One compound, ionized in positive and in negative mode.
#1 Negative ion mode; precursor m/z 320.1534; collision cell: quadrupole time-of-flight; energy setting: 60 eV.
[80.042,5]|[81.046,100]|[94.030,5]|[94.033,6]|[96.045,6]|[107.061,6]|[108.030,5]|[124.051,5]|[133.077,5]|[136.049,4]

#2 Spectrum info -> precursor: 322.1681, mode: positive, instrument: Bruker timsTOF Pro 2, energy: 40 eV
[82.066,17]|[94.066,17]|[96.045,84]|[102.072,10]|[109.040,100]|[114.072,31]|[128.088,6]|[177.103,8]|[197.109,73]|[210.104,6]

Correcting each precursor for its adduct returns 321.1607 from 320.1534 as [M-H]-; 321.1608 from 322.1681 as [M+H]+.
So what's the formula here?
C15H20FN5O2
Identify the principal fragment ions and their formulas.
from the [M+H]+ precursor, 210.104 C10H13FN3O+, 197.109 C10H14FN2O+, 114.072 C6H9FN+, 102.072 C5H9FN+, 82.066 C5H8N+
Propose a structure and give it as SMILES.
Cc1cc(CN2CC(F)CC2CNC(=O)c2c[nH]c(C)n2)on1
